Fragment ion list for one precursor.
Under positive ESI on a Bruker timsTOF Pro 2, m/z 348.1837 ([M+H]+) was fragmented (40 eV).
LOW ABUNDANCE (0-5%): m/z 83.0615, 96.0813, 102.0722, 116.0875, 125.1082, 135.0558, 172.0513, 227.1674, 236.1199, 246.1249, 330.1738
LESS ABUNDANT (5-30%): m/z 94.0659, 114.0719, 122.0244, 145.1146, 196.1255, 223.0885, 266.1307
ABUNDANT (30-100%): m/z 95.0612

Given [M+H]+, one obtains M = 348.1837 - 1.0073 = 347.1764 Da.
We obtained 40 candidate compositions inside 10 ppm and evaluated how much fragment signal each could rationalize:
C14H23F2N5O3 -1.4 ppm, 82%
C17H22FN5O2 +1.9 ppm, 93%
C15H27FN3O3P -2.8 ppm, 81%
C12H23ClFN9 +4.4 ppm, 88%
C14H26FN5O2S -7.8 ppm, 81%
m/z 330.1738 cannot arise from C12H23ClFN9, but from C17H22FN5O2 it is readily C17H21FN5O+.
Record: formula C17H22FN5O2; mass accuracy +1.9 ppm; RDBE 9; chosen by fragment support.
Working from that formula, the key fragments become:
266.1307 C13H17FN3O2+, loss of C4H6N2
223.0885 C11H12FN2O2+, loss of C6H11N3
196.1255 C10H15FN3+, loss of C7H8N2O2
122.0244 C6H4NO2+, loss of C11H19FN4
114.0719 C6H9FN+, loss of C11H14N4O2
The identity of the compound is CN(CC1CC(F)CN1Cc1nccn1C)C(=O)c1cccnc1O, formula C17H22FN5O2.
Heads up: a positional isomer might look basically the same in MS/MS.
